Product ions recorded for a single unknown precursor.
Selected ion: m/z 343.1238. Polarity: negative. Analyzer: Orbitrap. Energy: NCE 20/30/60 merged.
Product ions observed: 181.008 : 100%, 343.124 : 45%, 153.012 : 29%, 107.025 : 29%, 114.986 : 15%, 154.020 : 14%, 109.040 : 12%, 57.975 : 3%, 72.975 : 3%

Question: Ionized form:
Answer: [M-H]-
Question: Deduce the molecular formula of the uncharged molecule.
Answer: C17H20N4O2S
Question: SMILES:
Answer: Cc1cc(=O)nc(SCC(=O)N2CCN(c3ccccc3)CC2)[nH]1
